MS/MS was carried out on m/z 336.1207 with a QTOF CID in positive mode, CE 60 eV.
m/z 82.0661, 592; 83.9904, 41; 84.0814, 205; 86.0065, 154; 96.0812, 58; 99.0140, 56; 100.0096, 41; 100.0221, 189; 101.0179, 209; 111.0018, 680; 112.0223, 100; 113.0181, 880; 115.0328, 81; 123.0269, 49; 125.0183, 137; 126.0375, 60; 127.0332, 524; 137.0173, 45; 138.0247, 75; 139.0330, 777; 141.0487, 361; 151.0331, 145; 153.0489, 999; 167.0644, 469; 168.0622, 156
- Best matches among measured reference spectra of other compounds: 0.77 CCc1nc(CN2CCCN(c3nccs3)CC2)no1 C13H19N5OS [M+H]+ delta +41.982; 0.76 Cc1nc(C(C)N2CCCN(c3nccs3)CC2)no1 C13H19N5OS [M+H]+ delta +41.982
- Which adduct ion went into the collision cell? [M+H]+
- What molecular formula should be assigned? C16H21N3OS2
- Assign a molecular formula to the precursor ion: C16H22N3OS2+
- Determine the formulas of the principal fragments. 167.0644 C8H11N2S+; 153.0489 C7H9N2S+; 141.0487 C6H9N2S+; 139.0330 C6H7N2S+; 127.0332 C5H7N2S+; 113.0181 C4H5N2S+; 111.0018 C4H3N2S+; 82.0661 C5H8N+
- The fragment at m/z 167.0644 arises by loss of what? C8H11NOS
- Identify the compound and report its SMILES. O=S(CCN1CCCN(c2nccs2)CC1)c1ccccc1
- Substance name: 1-[2-(benzenesulfinyl)ethyl]-4-(1,3-thiazol-2-yl)-1,4-diazepane
